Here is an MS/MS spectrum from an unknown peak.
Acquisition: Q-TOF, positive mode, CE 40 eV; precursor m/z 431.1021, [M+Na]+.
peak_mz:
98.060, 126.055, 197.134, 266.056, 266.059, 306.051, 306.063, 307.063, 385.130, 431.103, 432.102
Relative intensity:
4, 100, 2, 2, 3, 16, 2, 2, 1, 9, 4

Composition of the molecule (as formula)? C22H17FN2O5. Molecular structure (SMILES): O=C(OCCN1C(=O)CCC1=O)c1ccccc1-c1ncc(-c2ccc(F)cc2)o1.
